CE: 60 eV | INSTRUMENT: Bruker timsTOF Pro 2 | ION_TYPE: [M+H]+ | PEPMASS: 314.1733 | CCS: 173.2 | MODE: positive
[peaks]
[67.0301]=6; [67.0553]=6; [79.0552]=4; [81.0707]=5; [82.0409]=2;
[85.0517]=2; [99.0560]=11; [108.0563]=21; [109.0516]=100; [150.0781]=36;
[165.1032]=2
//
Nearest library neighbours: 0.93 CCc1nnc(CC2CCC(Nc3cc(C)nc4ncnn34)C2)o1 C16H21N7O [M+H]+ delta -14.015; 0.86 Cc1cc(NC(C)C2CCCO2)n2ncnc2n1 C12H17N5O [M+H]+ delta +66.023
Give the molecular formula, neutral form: C15H19N7O
Assign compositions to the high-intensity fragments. 150.0781 C6H8N5+; 99.0560 C4H7N2O+; 81.0707 C6H9+; 79.0552 C6H7+; 67.0553 C5H7+; 67.0301 C3H3N2+
Total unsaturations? 10
Annotation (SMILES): Cc1cc(NC2CCC(Cc3nnc(C)o3)C2)n2ncnc2n1
